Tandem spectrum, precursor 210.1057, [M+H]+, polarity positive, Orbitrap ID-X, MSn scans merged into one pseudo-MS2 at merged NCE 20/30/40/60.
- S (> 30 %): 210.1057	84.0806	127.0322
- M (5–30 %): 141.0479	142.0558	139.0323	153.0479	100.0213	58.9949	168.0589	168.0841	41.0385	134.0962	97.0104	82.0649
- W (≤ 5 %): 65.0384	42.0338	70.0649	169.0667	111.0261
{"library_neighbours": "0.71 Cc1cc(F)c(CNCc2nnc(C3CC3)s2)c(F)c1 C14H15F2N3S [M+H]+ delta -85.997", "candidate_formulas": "C9H17ClFNO (+0.7 ppm), C10H15N3S (-1.2 ppm), C8H17FNO2P (+1.6 ppm), C7H13F2N3O2 (+4.0 ppm)", "formula": "C10H15N3S", "fragments": "142.0558 C6H10N2S+, 141.0479 C6H9N2S+, 139.0323 C6H7N2S+, 127.0322 C5H7N2S+, 84.0806 C5H10N+", "smiles": "C=CCN1CCc2nc(N)sc2CC1", "name": "Talipexole"}
